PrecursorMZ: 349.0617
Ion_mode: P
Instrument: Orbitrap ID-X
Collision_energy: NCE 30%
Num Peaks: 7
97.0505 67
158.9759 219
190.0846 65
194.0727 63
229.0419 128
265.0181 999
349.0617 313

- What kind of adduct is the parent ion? [M+H]+
- Assign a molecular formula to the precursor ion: C16H15Cl2N4O+
- What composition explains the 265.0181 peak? C14H11Cl2O+
- What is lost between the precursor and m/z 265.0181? C2H4N4
- Formula: C16H14Cl2N4O
- So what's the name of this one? N-{3-[(2,6-dichlorobenzyl)oxy]benzyl}-4H-1,2,4-triazol-3-amine
- Proposed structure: Clc1cccc(Cl)c1COc1cccc(CNc2ncn[nH]2)c1
